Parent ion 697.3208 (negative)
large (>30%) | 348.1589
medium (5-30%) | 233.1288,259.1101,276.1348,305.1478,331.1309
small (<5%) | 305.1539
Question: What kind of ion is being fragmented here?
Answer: [2M-H]-
Question: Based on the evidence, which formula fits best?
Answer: C17H23N3O5
Question: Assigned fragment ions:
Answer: 276.1348 C14H18N3O3-; 259.1101 C14H15N2O3-; 233.1288 C13H17N2O2-
Question: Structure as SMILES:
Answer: c1cc(C(=O)N(CCC(=O)O)CC2CCCO2)ccc1CNC(N)=O
Question: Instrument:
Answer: Bruker timsTOF Pro 2
Question: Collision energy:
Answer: stepped 20/40/60 eV
Question: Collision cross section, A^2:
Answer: 254.9
